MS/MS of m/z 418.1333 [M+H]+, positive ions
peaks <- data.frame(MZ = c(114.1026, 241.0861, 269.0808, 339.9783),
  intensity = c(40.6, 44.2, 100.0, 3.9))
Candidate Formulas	C12H28N5O5PS2 (-2.2 ppm), C21H23NO6S (+3.4 ppm), C14H23F3N3O6P (-3.9 ppm); 90 CHNOPSFCl formulas within 5 ppm
Formula	C21H23NO6S
Fragments	269.0808 C16H13O4+, 241.0861 C15H13O3+
Smiles	Cc1coc2c1c(C)cc1oc(=O)c(CC(=O)NC3(C)CCS(=O)(=O)C3)c(C)c12
Instrument	Orbitrap ID-X
Collision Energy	NCE 20
